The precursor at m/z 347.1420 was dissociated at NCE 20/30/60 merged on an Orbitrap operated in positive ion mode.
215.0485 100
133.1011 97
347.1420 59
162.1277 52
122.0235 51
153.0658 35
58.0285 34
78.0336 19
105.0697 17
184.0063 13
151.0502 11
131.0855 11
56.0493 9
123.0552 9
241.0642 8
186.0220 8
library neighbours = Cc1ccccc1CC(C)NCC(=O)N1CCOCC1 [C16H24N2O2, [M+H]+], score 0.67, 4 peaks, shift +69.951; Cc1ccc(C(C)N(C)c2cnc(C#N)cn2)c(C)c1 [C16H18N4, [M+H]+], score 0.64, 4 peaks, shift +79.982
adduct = [M+H]+
candidate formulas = C18H22N2O3S (-1.1 ppm), C14H25ClF2O5 (-3.3 ppm), C19H23O4P (+3.8 ppm), C12H28Cl2N4OS (-3.9 ppm); 39 CHNOPSFCl formulas within 5 ppm
formula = C18H22N2O3S
fragments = 215.0485 C8H11N2O3S+, 184.0063 C7H6NO3S+, 162.1277 C11H16N+, 133.1011 C10H13+, 131.0855 C10H11+, 105.0697 C8H9+, 78.0336 C5H4N+, 58.0285 C2H4NO+
smiles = Cc1ccc(C)c(C(C)N(C)C(=O)c2ccc(S(C)(=O)=O)nc2)c1
